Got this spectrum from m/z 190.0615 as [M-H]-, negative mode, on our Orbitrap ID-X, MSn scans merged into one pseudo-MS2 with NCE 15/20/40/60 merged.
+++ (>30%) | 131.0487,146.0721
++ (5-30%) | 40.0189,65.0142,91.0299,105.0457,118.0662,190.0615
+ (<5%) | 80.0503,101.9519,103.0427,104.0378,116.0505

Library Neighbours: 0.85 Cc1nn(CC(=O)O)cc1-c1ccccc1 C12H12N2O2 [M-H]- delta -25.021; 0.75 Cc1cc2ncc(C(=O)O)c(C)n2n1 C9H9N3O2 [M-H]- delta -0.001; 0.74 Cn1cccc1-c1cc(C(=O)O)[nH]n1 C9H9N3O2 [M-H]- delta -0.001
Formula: C9H9N3O2
Precursor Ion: C9H8N3O2-
Smiles: Cn1ccc(-c2cc(C(=O)O)[nH]n2)c1
